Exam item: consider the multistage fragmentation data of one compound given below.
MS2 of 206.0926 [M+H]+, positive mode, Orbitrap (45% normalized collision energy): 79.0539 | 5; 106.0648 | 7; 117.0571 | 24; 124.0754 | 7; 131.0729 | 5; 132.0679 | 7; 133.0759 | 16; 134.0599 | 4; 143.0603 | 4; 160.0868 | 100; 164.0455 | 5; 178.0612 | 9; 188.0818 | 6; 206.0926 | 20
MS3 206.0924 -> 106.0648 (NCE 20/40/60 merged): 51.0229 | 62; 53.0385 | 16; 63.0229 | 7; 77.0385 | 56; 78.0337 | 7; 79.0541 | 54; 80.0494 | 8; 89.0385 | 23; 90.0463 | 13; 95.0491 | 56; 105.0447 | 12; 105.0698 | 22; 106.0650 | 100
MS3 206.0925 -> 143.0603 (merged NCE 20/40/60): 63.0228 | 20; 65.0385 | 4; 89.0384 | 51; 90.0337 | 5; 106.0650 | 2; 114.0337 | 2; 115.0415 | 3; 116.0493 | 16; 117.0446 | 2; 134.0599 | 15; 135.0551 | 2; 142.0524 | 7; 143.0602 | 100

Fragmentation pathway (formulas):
C10H12N3O2+ -(CH5NO2)-> C9H7N2+
formula	C10H11N3O2
smiles	Cc1cnc2c(c1)c(C)nn2CC(=O)O
